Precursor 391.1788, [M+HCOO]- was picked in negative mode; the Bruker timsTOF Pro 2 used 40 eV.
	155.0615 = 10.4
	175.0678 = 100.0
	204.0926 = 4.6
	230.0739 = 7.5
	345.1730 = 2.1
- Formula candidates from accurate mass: C18H23FN4O2 (+0.3 ppm), C18H31FOS2 (+1.6 ppm), C12H28ClFN4O4 (+6.6 ppm), C20H26O5 (+7.4 ppm); 42 CHNOPSFCl formulas within 10 ppm
- Identify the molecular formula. C18H23FN4O2
- Product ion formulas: 230.0739 C12H9FN3O-; 204.0926 C11H11FN3-; 175.0678 C10H8FN2-; 155.0615 C10H7N2-
- Proposed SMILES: Cc1nccn1-c1ccc(CNC(=O)NC(C)C2CCCO2)cc1F
- Compound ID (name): 1-{[3-fluoro-4-(2-methyl-1H-imidazol-1-yl)phenyl]methyl}-3-[1-(oxolan-2-yl)ethyl]urea
